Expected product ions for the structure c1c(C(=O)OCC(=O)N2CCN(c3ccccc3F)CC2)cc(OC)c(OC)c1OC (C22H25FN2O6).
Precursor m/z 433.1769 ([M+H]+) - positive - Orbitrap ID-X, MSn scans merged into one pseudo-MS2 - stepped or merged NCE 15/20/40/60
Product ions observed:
+++ (above 30% of base peak): [195.0650 [C10H11O4+]]
++ (5-30%): [167.0701 [C9H11O3+] / 152.0466 [C8H8O3+] / 139.0751 [C8H11O2+] / 137.0231 [C7H5O3+] / 124.0517 [C7H8O2+] / 122.0360 [C7H6O2+] / 96.0568 [C6H8O+] / 95.0489 [C6H7O+] / 81.0333 [C5H5O+] / 79.0541 [C6H7+] / 53.0385 [C4H5+]]
+ (below 5%): [253.0707 [C12H13O6+] / 121.0282 [C7H5O2+] / 109.0282 [C6H5O2+] / 77.0384 [C6H5+]]
